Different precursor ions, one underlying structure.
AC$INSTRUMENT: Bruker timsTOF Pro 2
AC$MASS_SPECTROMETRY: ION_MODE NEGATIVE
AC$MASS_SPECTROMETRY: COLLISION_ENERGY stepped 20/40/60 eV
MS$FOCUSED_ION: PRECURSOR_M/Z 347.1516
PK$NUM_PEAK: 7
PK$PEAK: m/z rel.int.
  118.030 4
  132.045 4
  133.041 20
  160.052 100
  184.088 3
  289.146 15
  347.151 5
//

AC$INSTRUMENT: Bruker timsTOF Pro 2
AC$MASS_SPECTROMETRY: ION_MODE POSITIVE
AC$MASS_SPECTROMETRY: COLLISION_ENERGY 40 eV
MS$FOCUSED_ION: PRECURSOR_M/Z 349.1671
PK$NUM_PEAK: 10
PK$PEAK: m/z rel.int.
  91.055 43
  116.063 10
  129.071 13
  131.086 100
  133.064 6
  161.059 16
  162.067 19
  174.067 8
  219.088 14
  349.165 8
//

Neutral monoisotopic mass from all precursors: 348.1589 from 347.1516 as [M-H]-, 348.1598 from 349.1671 as [M+H]+.
{"formula": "C20H20N4O2", "fragments": "from the [M+H]+ precursor, 219.088 C10H11N4O2+, 162.067 C8H8N3O+, 161.059 C10H9O2+, 131.086 C10H11+, 91.055 C7H7+", "name": "N-[cyclopropyl(phenyl)methyl]-2-[3-(1H-1,2,4-triazol-1-yl)phenoxy]acetamide", "smiles": "n1cnn(-c2cccc(OCC(=O)NC(c3ccccc3)C3CC3)c2)c1"}
